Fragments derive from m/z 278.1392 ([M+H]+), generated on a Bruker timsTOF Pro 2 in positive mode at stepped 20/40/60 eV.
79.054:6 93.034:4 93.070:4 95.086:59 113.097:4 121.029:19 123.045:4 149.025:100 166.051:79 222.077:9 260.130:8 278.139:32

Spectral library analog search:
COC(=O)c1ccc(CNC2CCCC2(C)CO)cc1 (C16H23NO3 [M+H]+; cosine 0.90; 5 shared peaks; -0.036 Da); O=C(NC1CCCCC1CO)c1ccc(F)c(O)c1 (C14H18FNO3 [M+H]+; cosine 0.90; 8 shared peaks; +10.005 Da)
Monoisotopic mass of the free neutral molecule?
277.1314
Neutral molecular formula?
C15H19NO4
Ion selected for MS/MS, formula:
C15H20NO4+
Which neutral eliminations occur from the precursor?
H2O (water) to 260.130
Groups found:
carboxylic acid; amide; benzene ring
Connectivity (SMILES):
CCC1CC(NC(=O)c2ccc(C(=O)O)cc2)CCO1
